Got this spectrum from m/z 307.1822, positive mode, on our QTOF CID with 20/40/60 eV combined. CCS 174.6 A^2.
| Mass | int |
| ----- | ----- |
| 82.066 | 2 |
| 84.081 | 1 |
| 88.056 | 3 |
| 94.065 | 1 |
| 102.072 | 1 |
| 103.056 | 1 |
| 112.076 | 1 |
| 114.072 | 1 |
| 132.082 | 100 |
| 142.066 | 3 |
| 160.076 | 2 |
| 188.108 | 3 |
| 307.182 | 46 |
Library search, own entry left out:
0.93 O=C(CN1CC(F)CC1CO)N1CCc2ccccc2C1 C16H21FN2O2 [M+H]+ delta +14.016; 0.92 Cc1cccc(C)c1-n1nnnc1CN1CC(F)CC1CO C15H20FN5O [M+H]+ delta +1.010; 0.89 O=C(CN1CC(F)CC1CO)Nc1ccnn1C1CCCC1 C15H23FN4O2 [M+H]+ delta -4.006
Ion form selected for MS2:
[M+H]+
Which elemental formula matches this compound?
C17H23FN2O2
Q: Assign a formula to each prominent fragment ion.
188.108 C12H14NO+; 132.082 C6H11FNO+
What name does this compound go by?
3-[(2S,4S)-4-fluoro-2-(hydroxymethyl)pyrrolidin-1-yl]-1-(1,2,3,4-tetrahydroisoquinolin-2-yl)propan-1-one
Inferred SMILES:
O=C(CCN1CC(F)CC1CO)N1CCc2ccccc2C1
